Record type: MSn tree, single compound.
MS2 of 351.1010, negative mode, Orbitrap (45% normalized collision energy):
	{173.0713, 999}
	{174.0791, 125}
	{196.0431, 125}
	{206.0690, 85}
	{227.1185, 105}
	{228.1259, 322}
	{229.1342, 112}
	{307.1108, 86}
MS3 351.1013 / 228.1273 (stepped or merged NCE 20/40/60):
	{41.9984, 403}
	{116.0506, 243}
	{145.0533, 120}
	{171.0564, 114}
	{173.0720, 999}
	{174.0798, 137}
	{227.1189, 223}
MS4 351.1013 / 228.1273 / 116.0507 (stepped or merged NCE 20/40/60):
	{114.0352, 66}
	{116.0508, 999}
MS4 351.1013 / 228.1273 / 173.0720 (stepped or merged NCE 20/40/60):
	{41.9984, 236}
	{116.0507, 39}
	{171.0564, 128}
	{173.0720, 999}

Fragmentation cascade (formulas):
C16H19N2O5S-, minus C2H3O4S gives C14H16N2O-, minus C6H10NO gives C8H6N-
C16H19N2O5S-, minus C2H3O4S gives C14H16N2O-, minus C4H7 gives C10H9N2O-
{"adduct": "[M-H]-", "formula": "C16H20N2O5S", "smiles": "CS(=O)(=O)N1CCc2cc(C(=O)N3CCCC(C(=O)O)C3)ccc21"}
